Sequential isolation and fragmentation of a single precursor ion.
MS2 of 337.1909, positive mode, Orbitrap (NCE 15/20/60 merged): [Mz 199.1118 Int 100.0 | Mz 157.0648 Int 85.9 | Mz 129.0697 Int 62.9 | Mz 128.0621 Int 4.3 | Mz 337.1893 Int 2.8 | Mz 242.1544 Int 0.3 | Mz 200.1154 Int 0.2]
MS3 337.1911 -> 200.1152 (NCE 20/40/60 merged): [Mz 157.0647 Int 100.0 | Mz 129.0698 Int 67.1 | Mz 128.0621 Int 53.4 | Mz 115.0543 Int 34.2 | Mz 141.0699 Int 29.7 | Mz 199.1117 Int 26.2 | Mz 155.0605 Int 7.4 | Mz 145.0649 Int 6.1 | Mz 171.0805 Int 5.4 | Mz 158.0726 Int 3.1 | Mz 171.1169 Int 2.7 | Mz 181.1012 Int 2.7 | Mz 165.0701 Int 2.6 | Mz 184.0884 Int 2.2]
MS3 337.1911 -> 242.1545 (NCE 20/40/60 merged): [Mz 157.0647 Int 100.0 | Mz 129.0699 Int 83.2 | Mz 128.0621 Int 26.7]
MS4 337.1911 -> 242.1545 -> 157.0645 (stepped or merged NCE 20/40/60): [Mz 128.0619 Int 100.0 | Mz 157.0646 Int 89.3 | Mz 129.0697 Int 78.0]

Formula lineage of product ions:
C21H25N2O2+ -(C5H5NO)-> C16H20NO+ -(C5H11N)-> C11H9O+
1. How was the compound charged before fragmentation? [M+H]+
2. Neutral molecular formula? C21H24N2O2
3. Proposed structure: CC(C)Oc1ccc2ccccc2c1CNCCOc1ccccn1
